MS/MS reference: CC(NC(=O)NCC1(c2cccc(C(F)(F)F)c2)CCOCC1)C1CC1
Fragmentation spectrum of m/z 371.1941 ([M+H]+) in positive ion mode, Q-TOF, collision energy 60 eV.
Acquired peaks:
high [over 30%]: [159.0422 [C8H6F3+]]
mid [5 to 30%]: [109.0460	133.0455	165.0517	177.0521	179.0677	199.0735 [C11H10F3+]]
low [up to 5%]: [128.0629	129.0700 [C10H9+]	130.0780 [C10H10+]	153.0521	164.0442	173.0582 [C9H8F3+]	183.0427 [C10H6F3+]	185.0581 [C10H8F3+]	197.0580 [C11H8F3+]]
Ion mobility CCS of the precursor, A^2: 182.4
